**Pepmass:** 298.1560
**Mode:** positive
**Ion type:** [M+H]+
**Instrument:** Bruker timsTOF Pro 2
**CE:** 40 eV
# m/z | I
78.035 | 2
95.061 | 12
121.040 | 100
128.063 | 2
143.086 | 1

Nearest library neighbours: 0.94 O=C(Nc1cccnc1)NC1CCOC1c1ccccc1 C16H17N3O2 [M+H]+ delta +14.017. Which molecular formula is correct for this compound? C17H19N3O2. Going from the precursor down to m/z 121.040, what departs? C11H15NO. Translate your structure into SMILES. O=C(NCC1CCOC1c1ccccc1)Nc1cccnc1.
